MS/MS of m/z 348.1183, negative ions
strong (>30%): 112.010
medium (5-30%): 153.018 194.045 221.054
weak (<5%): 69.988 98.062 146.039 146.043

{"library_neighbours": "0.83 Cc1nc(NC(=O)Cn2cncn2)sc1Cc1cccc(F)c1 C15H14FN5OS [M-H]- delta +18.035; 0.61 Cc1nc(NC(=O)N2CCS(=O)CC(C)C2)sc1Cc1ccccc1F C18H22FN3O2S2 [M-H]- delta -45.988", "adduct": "[M-H]-", "neutral_mass": "349.1260", "formula": "C17H20FN3O2S", "rdbe": "9", "smiles": "C(CC(=O)Nc1nc(C)c(Cc2ccc(F)cc2)s1)C(=O)NCC", "instrument": "Bruker timsTOF Pro 2", "collision_energy": "40 eV", "ccs": "188.4"}
